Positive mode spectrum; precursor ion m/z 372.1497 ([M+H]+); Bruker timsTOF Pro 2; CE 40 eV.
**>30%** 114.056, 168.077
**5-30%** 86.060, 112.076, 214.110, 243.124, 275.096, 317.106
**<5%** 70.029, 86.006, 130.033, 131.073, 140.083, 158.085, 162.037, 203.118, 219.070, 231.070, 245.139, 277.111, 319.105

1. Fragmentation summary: 317.106 C15H17N4O2S+, 243.124 C13H15N4O+, 214.110 C8H16N5S+
2. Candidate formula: C18H21N5O2S
3. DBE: 11
4. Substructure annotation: amide, aniline nitrogen, thioether, benzene ring, morpholine, alkyne
5. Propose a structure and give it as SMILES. C#CCNC(=O)CSc1nnc(N2CCOCC2)n1-c1ccccc1C
6. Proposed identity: 2-{[4-(2-methylphenyl)-5-(morpholin-4-yl)-4H-1,2,4-triazol-3-yl]sulfanyl}-N-(prop-2-yn-1-yl)acetamide
